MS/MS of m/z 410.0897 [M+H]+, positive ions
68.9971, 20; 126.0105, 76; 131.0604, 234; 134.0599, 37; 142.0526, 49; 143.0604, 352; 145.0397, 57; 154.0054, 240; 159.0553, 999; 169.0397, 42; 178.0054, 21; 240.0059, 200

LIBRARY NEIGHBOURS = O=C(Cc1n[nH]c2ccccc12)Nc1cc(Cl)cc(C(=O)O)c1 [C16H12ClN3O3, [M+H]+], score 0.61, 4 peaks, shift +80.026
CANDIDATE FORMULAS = C21H16ClN3O4 (-1.2 ppm), C12H18ClFN7O4P (-1.5 ppm), C15H16F4N3O4P (+2.4 ppm); 101 CHNOPSFCl formulas within 5 ppm
FORMULA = C21H16ClN3O4
PRECURSOR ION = C21H17ClN3O4+
NAME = Cdc7-IN-1
SMILES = CCOC(=O)c1c(Nc2ccccc2Cl)oc(C=C2C=Nc3ncccc32)c1O
INSTRUMENT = Orbitrap ID-X
COLLISION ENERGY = 60% (normalized)
